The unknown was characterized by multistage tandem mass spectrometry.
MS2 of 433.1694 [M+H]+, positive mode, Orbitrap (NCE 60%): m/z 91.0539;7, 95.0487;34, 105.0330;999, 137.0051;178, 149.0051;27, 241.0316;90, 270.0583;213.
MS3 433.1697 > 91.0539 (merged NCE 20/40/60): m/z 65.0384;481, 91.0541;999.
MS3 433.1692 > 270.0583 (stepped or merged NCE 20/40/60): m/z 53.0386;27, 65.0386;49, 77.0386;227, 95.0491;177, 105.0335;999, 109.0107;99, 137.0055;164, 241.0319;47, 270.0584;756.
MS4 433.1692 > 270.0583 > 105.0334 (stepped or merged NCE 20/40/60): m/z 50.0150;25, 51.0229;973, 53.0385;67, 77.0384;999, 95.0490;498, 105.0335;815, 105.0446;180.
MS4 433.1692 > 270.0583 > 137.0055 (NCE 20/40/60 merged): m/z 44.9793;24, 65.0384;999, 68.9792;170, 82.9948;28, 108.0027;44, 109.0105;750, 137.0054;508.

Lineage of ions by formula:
C24H25N4O2S+ -(C9H13N3)-> C15H12NO2S+ -(C8H7NOS)-> C7H5O+
C24H25N4O2S+ -(C9H13N3)-> C15H12NO2S+ -(C8H7NO)-> C7H5OS+
Which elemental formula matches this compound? C24H24N4O2S. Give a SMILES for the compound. O=C(c1ccccc1)N1CCc2sc(C(=O)N3CCN(c4ccccn4)CC3)cc2C1. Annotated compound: 1-{5-BENZOYL-4H,5H,6H,7H-THIENO[3,2-C]PYRIDINE-2-CARBONYL}-4-(PYRIDIN-2-YL)PIPERAZINE.
